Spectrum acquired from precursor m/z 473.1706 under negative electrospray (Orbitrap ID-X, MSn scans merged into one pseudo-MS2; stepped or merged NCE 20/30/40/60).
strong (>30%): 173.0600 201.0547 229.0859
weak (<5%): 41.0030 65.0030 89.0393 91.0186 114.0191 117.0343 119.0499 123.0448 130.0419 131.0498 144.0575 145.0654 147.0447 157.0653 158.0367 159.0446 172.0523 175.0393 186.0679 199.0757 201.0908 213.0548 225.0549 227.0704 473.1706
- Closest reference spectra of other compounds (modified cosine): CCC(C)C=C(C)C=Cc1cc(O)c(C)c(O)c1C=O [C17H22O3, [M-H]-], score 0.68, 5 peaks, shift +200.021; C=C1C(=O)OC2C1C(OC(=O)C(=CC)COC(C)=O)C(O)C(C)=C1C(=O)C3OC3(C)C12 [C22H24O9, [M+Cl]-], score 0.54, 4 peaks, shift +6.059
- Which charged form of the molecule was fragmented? [M-H]-
- Candidate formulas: C13H29ClFN10O4P (-1.0 ppm), C27H26N2O6 (-2.6 ppm), C25H25F3N2O4 (+2.6 ppm), C23H22N8O4 (+3.1 ppm), C15H32ClFN8O2S2 (+3.5 ppm); 140 CHNOPSFCl formulas within 5 ppm
- Predicted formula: C27H26N2O6
- How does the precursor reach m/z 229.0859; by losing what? C13H12N2O3
- Class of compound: Carboxylic acids and derivatives
- Assigned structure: C1CCCc2c1c1c(OCC(=O)NC(Cc3c[nH]c4ccccc34)C(=O)O)cc(C)cc1oc2=O
- What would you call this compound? EiM07-17269
